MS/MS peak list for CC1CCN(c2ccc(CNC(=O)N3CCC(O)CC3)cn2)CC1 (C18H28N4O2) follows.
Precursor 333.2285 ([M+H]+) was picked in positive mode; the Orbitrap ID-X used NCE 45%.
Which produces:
> 30 % | 232.1446 [C13H18N3O+]
5–30 % | 179.0565; 189.1386 [C12H17N2+]; 230.1291 [C13H16N3O+]
≤ 5 % | 162.0663 [C8H8N3O+]; 177.1390 [C11H17N2+]; 190.0724
